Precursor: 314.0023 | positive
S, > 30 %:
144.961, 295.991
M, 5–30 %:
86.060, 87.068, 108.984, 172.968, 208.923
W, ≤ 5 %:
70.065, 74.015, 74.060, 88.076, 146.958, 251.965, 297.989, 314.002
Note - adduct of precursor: [M+H]+. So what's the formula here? C10H13Cl2NO4S. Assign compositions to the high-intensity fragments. 295.991 C10H12Cl2NO3S+; 144.961 C6H3Cl2+; 108.984 C6H2Cl+. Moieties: alcohol; sulfonamide; benzene ring; aryl chloride. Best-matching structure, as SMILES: O=S(=O)(c1ccc(Cl)c(Cl)c1)N(CCO)CCO. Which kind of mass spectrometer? Bruker timsTOF Pro 2. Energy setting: stepped 20/40/60 eV.
